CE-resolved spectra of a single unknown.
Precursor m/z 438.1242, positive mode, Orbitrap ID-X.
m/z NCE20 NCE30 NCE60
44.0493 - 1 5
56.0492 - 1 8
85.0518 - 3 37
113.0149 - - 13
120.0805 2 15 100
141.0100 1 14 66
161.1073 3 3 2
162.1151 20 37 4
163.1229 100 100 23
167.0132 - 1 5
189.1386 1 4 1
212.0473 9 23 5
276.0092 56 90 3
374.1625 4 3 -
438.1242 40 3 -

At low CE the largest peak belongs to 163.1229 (C10H15N2+); by high CE, 120.0805 (C8H10N+) is largest.
Q: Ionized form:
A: [M+H]+
Q: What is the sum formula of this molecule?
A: C20H24ClN3O4S
Q: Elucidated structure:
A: O=C(COc1ccc(Cl)cc1)NCCS(=O)(=O)N1CCN(c2ccccc2)CC1
